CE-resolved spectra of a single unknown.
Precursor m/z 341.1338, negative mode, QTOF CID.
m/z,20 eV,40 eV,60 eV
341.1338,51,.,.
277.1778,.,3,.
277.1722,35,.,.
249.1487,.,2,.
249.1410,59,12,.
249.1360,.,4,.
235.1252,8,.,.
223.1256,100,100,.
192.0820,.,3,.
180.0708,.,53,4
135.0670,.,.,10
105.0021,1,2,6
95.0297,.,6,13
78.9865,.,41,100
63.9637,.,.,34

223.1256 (C12H16FN2O-) dominates at low energy and 78.9865 (CH3O2S-) at high energy.
adduct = [M-H]-
fragments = 277.1722 C16H22FN2O-; 249.1410 C14H18FN2O-; 223.1256 C12H16FN2O-; 95.0297 C6H4F-; 78.9865 CH3O2S-; 63.9637 O2S-
formula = C16H23FN2O3S
smiles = CC(C)C(NC(=O)CN1CCS(=O)(=O)CC1)c1ccc(F)cc1
